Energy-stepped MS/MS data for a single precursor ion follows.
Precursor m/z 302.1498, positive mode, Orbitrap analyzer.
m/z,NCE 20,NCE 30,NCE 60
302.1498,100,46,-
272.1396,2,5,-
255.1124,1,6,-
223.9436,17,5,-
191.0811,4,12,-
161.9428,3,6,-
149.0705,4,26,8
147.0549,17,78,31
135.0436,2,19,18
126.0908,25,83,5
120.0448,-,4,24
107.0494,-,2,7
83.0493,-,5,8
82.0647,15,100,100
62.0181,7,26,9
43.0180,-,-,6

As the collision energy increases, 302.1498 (C16H20N3O3+) gives way to 82.0647 (C5H8N+) as the dominant ion.
1. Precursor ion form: [M+H]+
2. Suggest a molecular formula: C16H19N3O3
3. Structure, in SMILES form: c1ccc2c(c1)OCC(c1noc(CC3CCNCC3)n1)O2
